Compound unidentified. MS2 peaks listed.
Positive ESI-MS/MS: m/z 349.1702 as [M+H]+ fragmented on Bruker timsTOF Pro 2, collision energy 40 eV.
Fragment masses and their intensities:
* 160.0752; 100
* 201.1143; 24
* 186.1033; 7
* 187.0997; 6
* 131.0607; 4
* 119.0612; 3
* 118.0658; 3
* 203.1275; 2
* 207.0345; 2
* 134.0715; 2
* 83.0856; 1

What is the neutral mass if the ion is [M+H]+? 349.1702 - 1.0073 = 348.1629 Da.
Formula: C17H24N4O2S, +2.7 ppm, RDBE 8 (one of 55 candidates at 10 ppm).
So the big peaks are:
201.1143 C11H13N4+, loss of C6H12O2S
186.1033 C11H12N3+, loss of C6H13NO2S
These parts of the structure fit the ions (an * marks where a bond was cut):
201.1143 *Nc1ccccc1-c1nncn1C(C)C
186.1033 *c1ccccc1-c1nncn1C(C)C
Conclusion: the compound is CC(C)n1cnnc1-c1ccccc1NS(=O)(=O)CC1CCCC1, formula C17H24N4O2S.
